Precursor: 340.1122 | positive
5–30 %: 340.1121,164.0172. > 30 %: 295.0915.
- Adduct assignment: [M+H]+
- Molecule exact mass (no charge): 339.1041
- What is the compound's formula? C18H17N3O2S
- Report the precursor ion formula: C18H18N3O2S+
- Main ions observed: 295.0915 C17H15N2OS+; 164.0172 C8H6NOS+
- Please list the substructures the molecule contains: amide; tertiary amine; benzene ring; furan; thiazole
- SMILES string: NC(=O)C1c2ccccc2CCN1Cc1csc(-c2ccoc2)n1
- What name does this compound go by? 2-{[2-(furan-3-yl)-1,3-thiazol-4-yl]methyl}-1,2,3,4-tetrahydroisoquinoline-1-carboxamide
- Instrument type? Bruker timsTOF Pro 2
- Energy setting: 20 eV
- CCS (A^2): 177.4
